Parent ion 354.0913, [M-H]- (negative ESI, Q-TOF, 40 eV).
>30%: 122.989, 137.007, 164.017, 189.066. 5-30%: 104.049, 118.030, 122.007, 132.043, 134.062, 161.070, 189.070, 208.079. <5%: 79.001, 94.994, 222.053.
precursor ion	C18H16N3O3S-
formula	C18H17N3O3S
rdbe	12
smiles	CNC(=O)c1cccc(CNC(=O)c2coc(-c3csc(C)n3)c2)c1
